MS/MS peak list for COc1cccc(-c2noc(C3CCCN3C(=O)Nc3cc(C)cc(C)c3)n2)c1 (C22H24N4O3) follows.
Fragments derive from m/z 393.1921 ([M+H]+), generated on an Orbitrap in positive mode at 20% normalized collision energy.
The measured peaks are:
tall (30-100%) at m/z 70.0649 [C4H8N+].
medium (5-30%) at m/z 244.1080 [C13H14N3O2+], 175.0502 [C9H7N2O2+], 246.1238 [C13H16N3O2+].
